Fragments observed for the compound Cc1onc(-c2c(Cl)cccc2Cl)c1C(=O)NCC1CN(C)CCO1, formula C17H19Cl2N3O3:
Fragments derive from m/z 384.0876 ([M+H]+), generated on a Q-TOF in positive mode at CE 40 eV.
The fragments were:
strong (>30%): 114.092 211.967
medium (5-30%): 86.096 183.972
weak (<5%): 70.065 88.076 96.081 112.076
